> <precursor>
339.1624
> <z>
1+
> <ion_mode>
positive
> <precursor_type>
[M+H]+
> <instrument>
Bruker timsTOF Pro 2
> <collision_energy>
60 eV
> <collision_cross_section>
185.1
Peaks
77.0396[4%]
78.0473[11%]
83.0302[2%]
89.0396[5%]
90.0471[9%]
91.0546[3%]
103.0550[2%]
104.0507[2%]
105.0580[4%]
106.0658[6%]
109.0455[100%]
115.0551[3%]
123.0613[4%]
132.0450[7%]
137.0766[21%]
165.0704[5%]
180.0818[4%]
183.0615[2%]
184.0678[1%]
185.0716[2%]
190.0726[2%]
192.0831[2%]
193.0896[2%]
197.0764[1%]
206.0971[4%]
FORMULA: C19H19FN4O
SMILES: CC(C)(C(=O)Nc1cccc(Cn2cncn2)c1)c1ccccc1F
NAME: 2-(2-fluorophenyl)-2-methyl-N-{3-[(1H-1,2,4-triazol-1-yl)methyl]phenyl}propanamide
